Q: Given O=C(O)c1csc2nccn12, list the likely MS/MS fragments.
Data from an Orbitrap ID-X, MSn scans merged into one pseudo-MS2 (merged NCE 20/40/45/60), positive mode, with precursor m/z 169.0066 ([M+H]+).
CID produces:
169.007,1.00
125.017,0.94
123.001,0.15
95.990,0.08
83.990,0.07
81.045,0.32
68.979,0.14
55.029,0.07
